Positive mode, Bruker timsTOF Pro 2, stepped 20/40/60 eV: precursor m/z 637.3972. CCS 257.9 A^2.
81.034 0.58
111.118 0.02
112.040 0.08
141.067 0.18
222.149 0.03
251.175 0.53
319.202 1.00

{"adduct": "[2M+H]+", "formula": "C18H26N2O3", "fragments": "319.202 C18H27N2O3+; 251.175 C14H23N2O2+; 222.149 C13H20NO2+; 141.067 C6H9N2O2+; 112.040 C5H6NO2+; 81.034 C5H5O+", "groups": "amide, lactam, furan, long alkyl chain", "smiles": "O=C(NC1CCCCCCC1)C1CC(=O)N(Cc2ccco2)C1", "name": "N-cyclooctyl-1-[(furan-2-yl)methyl]-5-oxopyrrolidine-3-carboxamide"}
